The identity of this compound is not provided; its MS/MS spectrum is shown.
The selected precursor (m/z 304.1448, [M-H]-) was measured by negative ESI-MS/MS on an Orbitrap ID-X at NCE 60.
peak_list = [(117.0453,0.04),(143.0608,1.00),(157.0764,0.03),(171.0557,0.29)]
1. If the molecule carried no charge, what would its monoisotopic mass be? 305.1528
2. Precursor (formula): C19H18N3O-
3. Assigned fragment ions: 171.0557 C10H7N2O-; 143.0608 C9H7N2-; 117.0453 C7H5N2-
4. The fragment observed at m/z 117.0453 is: C7H5N2-
5. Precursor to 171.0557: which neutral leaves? C9H11N
6. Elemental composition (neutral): C19H19N3O
7. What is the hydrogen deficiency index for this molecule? 12
8. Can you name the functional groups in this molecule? lactam, benzene ring, imidazole
9. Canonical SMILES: Cc1cccc(N2CC(c3nc4ccccc4[nH]3)CC2=O)c1C
